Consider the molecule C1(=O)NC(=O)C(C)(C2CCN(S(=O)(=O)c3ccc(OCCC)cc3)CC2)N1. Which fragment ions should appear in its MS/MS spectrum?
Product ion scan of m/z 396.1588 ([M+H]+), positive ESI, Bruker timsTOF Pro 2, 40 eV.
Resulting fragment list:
  ion 199.0432: 87
  ion 196.1092: 5
  ion 180.1139: 13
  ion 163.0874: 46
  ion 156.9961: 100
  ion 153.0914: 6
  ion 151.0762: 9
  ion 137.1075: 5
  ion 135.0814: 77
  ion 121.0400: 7
  ion 109.0291: 85
  ion 105.0702: 4
  ion 93.0344: 58
  ion 91.0550: 12
  ion 82.0660: 15
  ion 79.0553: 6
